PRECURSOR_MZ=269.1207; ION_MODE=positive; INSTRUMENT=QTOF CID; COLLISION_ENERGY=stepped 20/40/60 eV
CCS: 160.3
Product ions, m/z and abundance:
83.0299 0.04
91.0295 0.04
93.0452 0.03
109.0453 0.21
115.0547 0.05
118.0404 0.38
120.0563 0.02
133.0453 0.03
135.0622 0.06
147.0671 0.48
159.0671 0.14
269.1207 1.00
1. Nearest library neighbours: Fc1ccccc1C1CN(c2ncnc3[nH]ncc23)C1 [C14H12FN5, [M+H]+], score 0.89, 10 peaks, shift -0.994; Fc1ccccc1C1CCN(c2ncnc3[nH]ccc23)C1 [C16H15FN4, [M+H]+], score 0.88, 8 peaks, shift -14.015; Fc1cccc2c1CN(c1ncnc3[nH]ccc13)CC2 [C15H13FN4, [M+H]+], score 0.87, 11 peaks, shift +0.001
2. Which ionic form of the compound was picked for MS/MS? [M+H]+
3. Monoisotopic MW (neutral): 268.1124
4. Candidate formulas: C14H20O3S (+0.4 ppm), C12H14F2N4O (-0.5 ppm), C15H13FN4 (+3.7 ppm), C10H20O8 (-8.9 ppm), C12H19F3OS (+9.5 ppm); 20 CHNOPSFCl formulas within 10 ppm
5. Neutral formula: C15H13FN4
6. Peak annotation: 159.0671 C8H7N4+; 147.0671 C7H7N4+; 135.0622 C9H8F+; 118.0404 C6H4N3+; 115.0547 C9H7+; 109.0453 C7H6F+
7. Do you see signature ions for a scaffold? 109.0453 = fluorobenzyl
8. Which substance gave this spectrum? 3-(2-fluorophenyl)-1-{7H-pyrrolo[2,3-d]pyrimidin-4-yl}azetidine
9. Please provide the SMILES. Fc1ccccc1C1CN(c2ncnc3[nH]ccc23)C1
